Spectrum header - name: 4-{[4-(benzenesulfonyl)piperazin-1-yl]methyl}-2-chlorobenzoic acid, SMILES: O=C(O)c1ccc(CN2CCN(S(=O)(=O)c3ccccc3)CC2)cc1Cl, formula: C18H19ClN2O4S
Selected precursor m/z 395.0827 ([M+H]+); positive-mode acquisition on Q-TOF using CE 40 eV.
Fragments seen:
- Large [30-100%]: 169.0054	212.0475
- Medium [5-30%]: 83.0611	141.0104	208.0766
- Small [0-5%]: 198.0320	253.0741
Ion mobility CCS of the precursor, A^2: 192.3
